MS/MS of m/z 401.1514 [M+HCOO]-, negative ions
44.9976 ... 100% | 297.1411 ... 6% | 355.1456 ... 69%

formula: C20H21FN2O3
precursor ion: C21H22FN2O5-
neutral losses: CH2O2 (formic acid from the adduct) to 355.1456
smiles: O=C(COc1ccccc1)NCC1CC(=O)N(Cc2ccc(F)cc2)C1
instrument: Orbitrap ID-X
collision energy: 15% (normalized)
